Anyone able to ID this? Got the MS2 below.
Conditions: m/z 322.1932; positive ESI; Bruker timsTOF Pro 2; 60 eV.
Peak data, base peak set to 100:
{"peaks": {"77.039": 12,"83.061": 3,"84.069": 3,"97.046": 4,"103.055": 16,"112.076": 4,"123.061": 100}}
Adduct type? [M+H]+. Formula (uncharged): C17H24FN3O2. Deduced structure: Cc1cc(CN2CCN(C3(C(N)=O)CCOC3)CC2)ccc1F.
